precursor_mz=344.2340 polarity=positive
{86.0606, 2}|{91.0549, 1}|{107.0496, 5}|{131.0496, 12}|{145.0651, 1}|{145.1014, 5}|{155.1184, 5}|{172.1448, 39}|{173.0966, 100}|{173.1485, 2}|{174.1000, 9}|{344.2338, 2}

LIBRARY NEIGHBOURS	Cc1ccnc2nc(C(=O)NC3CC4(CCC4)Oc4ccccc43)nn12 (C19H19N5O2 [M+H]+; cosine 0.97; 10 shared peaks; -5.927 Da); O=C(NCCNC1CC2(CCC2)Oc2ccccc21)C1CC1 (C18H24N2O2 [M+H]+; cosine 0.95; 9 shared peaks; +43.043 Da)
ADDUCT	[M+H]+
CANDIDATE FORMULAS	C20H29N3O2 (+2.2 ppm), C15H30ClN7 (+4.7 ppm), C15H29F4N3O (+6.0 ppm), C18H28F3N3 (+9.3 ppm); 21 CHNOPSFCl formulas within 10 ppm
FORMULA	C20H29N3O2
PRECURSOR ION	C20H30N3O2+
FRAGMENTS	173.0966 C12H13O+, 172.1448 C8H18N3O+, 131.0496 C9H7O+
SMILES	CC(=O)N1CCN(CCNC2CC3(CCC3)Oc3ccccc32)CC1
INSTRUMENT	Bruker timsTOF Pro 2
COLLISION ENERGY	20 eV
CCS	181.4
